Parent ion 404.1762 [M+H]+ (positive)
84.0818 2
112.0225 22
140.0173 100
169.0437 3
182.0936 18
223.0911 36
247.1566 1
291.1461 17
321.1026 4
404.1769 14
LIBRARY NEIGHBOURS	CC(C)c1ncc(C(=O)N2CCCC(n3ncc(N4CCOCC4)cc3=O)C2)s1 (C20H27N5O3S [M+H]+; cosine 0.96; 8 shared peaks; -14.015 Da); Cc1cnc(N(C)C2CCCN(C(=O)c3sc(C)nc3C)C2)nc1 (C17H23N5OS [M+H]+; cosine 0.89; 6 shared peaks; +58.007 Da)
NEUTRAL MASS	403.1678
FORMULA	C19H25N5O3S
SMILES	CCc1ncc(C(=O)N2CCCC(n3ncc(N4CCOCC4)cc3=O)C2)s1
INSTRUMENT	Bruker timsTOF Pro 2
COLLISION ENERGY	40 eV
CCS	201.0
